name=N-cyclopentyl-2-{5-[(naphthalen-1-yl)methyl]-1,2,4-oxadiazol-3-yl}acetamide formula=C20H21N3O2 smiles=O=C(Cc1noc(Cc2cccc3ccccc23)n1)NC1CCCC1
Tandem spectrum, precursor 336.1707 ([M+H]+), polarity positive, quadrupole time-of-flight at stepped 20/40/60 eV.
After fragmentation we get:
m/e, Abund, Annotation
100.0506, 9, C3H6N3O+
115.0545, 9, 
141.0704, 100, C11H9+
225.1027, 11, C14H13N2O+
250.0982, 7, C15H12N3O+
251.0820, 12, C15H11N2O2+
268.1085, 38, C15H14N3O2+
336.1710, 28, C20H22N3O2+
